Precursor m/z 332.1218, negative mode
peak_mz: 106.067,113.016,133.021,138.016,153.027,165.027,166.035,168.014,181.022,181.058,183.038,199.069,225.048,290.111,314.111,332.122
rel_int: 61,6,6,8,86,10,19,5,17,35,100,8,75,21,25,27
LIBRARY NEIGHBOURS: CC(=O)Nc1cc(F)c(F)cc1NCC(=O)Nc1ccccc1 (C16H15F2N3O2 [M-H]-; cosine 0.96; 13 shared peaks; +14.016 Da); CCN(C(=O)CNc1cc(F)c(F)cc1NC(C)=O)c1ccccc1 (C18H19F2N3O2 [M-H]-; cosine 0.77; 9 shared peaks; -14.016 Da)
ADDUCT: [M-H]-
CANDIDATE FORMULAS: C17H17F2N3O2 (+0.6 ppm), C10H17F2N9S (-1.5 ppm), C11H24FNO7S (+10.0 ppm); 54 CHNOPSFCl formulas within 10 ppm
FORMULA: C17H17F2N3O2
PRECURSOR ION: C17H16F2N3O2-
FRAGMENTS: 225.048 C10H7F2N2O2-; 183.038 C8H5F2N2O-; 153.027 C7H3F2N2-
SMILES: CC(=O)Nc1cc(F)c(F)cc1NCC(=O)Nc1ccc(C)cc1
INSTRUMENT: Bruker timsTOF Pro 2
COLLISION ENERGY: stepped 20/40/60 eV
CCS: 176.4
